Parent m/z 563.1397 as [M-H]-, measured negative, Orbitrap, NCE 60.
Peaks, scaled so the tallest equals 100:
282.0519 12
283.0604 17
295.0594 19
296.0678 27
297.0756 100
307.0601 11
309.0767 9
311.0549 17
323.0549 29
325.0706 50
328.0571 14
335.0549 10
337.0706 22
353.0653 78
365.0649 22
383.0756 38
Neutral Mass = 564.1479
Precursor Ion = C26H27O14-
Fragments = 353.0653 C19H13O7-; 325.0706 C18H13O6-; 297.0756 C17H13O5-
Formula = C26H28O14
Rdbe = 13
Class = Phenylpropanoids and polyketides > Flavonoids > Flavonoid glycosides
Np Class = Shikimates and Phenylpropanoids / Flavonoids
Groups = phenol; alcohol; benzene ring
Smiles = O=c1cc(-c2ccc(O)cc2)oc2c(C3OCC(O)C(O)C3O)c(O)c(C3OC(CO)C(O)C(O)C3O)c(O)c12
Name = Schaftoside
Reported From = Passiflora incarnata, Vitex polygama, Vitex lucens and 40 more
